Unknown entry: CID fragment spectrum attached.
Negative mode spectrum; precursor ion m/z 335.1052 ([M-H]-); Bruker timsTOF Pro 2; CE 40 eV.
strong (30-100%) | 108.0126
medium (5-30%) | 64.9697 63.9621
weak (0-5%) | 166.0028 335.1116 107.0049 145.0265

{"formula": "C14H19F3N2O2S", "name": "N-ethyl-1-{[2-(trifluoromethyl)phenyl]methyl}pyrrolidine-3-sulfonamide", "smiles": "O=S(=O)(NCC)C1CCN(Cc2ccccc2C(F)(F)F)C1"}
